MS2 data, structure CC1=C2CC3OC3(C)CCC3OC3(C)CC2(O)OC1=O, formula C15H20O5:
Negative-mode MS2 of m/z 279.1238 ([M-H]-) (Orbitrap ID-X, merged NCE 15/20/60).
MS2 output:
BIG PEAKS (>30%):
125.0244, 126.0322, 279.1221
MID-SIZE PEAKS (5-30%):
41.0029, 57.0343, 71.0501, 73.0294, 83.0500, 123.0451, 123.0815, 151.0764, 163.1128, 165.0920, 217.1227, 235.1331, 261.1118
